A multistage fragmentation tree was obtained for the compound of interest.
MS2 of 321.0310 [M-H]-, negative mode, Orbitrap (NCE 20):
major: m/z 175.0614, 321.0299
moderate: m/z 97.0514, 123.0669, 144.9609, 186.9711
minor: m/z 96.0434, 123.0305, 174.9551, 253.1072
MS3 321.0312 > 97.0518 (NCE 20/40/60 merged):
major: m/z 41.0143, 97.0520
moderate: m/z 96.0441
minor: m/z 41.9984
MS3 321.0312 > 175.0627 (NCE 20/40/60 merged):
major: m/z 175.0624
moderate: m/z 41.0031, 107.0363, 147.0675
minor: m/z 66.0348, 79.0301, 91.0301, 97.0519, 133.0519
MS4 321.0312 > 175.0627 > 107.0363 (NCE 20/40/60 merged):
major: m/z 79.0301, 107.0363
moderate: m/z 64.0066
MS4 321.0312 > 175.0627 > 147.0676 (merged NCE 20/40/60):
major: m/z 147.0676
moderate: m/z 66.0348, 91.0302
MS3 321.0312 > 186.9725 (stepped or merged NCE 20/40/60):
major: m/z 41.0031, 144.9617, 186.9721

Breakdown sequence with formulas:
C14H11Cl2N4O- -(C11H6Cl2O)-> C3H5N4-
C14H11Cl2N4O- -(C6H4Cl2)-> C8H7N4O- -(CO)-> C7H7N4-
Question: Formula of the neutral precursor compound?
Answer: C14H12Cl2N4O
Question: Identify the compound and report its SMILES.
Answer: Cc1nc(NCc2ccc(-c3cc(Cl)cc(Cl)c3)o2)n[nH]1
